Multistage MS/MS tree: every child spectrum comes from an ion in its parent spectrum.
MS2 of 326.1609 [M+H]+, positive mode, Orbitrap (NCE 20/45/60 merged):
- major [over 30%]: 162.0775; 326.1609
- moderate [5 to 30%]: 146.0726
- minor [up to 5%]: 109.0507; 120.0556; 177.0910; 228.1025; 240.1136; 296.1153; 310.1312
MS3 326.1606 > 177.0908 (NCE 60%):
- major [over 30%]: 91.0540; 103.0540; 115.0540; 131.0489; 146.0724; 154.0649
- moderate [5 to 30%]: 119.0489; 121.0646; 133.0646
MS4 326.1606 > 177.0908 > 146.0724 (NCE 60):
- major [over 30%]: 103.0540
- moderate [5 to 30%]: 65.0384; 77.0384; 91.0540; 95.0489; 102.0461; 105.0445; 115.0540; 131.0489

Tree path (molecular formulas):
C17H20N5O2+ -(C6H7N5)-> C11H13O2+ -(CH3O)-> C10H10O+
Question: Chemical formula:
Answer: C17H19N5O2
Question: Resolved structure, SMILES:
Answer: Cc1cc(N2CCc3cc(OC)c(OC)cc3C2)n2ncnc2n1
